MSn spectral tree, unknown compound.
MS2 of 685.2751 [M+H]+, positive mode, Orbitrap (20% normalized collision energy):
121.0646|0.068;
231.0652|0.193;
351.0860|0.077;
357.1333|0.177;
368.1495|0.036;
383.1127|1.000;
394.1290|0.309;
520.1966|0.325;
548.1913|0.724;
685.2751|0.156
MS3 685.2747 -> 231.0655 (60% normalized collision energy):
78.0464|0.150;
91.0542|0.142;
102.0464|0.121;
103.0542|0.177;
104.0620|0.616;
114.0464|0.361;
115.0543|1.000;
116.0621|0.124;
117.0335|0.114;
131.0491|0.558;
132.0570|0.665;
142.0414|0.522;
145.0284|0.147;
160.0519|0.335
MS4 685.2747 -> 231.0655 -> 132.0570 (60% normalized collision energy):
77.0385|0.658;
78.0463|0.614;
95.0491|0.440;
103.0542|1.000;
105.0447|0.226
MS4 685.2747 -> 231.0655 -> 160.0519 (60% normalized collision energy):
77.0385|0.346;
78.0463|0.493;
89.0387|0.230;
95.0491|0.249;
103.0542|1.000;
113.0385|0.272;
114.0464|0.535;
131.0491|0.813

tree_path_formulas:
C38H41N2O10+ -(C25H30N2O6)-> C13H11O4+ -(C4H3O3)-> C9H8O+
C38H41N2O10+ -(C25H30N2O6)-> C13H11O4+ -(C3H3O2)-> C10H8O2+
Question: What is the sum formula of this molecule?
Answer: C38H40N2O10
Question: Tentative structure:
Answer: COc1cc(C2c3c(cc(OC)c(O)c3OC)C=C(C(=O)NCCc3ccc(O)cc3)C2C(=O)NCCc2ccc(O)cc2)cc(OC)c1O
Question: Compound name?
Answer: C38H40N2O10
